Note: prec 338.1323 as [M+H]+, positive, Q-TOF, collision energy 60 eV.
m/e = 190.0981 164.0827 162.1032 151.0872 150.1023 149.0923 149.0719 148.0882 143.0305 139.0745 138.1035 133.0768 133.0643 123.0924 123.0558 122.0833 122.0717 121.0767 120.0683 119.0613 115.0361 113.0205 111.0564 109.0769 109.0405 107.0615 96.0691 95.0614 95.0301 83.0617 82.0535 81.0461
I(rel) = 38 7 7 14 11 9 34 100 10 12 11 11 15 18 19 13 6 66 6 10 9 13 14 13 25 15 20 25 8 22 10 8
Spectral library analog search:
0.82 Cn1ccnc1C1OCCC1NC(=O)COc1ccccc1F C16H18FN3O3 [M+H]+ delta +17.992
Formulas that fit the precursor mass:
C16H20FN3O2S (-3.0 ppm), C16H17F2N3O3 (+3.6 ppm), C11H18ClF2N7O (+6.2 ppm), C9H22F3N5OS2 (+9.6 ppm); 58 CHNOPSFCl formulas within 10 ppm
Which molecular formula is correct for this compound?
C16H17F2N3O3
Determine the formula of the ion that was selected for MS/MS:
C16H18F2N3O3+
Note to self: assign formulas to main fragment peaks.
123.0558 C6H7N2O+, 96.0691 C5H8N2+, 83.0617 C4H7N2+
Top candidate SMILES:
Cn1ccnc1C1OCCC1NC(=O)COc1ccc(F)cc1F
